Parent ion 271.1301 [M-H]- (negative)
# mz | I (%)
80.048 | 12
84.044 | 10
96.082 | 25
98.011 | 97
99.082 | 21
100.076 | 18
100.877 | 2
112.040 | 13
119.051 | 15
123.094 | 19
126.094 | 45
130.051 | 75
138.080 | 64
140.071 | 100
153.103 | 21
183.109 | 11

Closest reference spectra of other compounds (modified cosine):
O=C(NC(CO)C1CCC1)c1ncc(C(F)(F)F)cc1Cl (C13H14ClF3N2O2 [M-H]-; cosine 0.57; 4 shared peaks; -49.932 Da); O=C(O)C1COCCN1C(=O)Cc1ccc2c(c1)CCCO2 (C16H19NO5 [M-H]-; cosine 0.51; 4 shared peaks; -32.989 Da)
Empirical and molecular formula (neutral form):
C12H20N2O5
Proposed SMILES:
CC(C)(C)C(=O)NCC(=O)N1CCOC(C(=O)O)C1
Proposed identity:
4-[2-(2,2-dimethylpropanamido)acetyl]morpholine-2-carboxylic acid
MS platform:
Bruker timsTOF Pro 2
Which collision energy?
60 eV
Collision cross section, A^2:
162.8
